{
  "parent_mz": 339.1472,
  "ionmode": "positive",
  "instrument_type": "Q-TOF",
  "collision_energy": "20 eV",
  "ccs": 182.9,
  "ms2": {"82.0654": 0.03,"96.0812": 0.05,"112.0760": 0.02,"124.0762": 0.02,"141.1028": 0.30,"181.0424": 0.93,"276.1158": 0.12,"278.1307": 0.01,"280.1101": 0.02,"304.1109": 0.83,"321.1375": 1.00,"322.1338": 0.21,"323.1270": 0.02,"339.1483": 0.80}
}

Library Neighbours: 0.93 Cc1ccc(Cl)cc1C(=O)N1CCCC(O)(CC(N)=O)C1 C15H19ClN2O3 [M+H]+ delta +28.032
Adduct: [M+H]+
Candidate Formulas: C17H23ClN2O3 (+0.6 ppm), C15H19FN4O4 (+2.6 ppm), C12H24Cl2N6O (+3.1 ppm), C13H27N2O4PS (-8.8 ppm); 53 CHNOPSFCl formulas within 10 ppm
Formula: C17H23ClN2O3
Fragments: 321.1375 C17H22ClN2O2+; 304.1109 C17H19ClNO2+; 276.1158 C16H19ClNO+; 181.0424 C10H10ClO+; 141.1028 C7H13N2O+
Smiles: CC(C)c1ccc(C(=O)N2CCCC(O)(CC(N)=O)C2)cc1Cl
